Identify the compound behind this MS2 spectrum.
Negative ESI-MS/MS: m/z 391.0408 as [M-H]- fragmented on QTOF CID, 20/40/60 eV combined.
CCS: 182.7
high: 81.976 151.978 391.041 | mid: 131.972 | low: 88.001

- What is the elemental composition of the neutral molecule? C15H15F3N2O3S2
- In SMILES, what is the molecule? CC1(C)Cc2cccc(S(=O)(=O)NCc3nc(C(F)(F)F)cs3)c2O1
